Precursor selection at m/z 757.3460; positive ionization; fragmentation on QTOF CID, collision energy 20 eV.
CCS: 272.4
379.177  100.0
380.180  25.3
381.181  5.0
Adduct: [2M+H]+
Neutral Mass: 378.1692
Formula: C21H22N4O3
